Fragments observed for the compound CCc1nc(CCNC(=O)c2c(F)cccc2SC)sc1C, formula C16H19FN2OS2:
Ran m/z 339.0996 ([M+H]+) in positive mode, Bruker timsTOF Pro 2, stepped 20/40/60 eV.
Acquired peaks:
m/z:
125.994 139.045 141.018 153.989 154.069 169.012 339.101
RelativeIntensity:
0.02 0.09 0.04 0.06 1.00 0.33 0.33
ann:
[C6H3FS+] [C7H9NS+] [C7H6FS+] [C7H3FOS+] [C8H12NS+] [C8H6FOS+] [C16H20FN2OS2+]
Collision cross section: 176.4
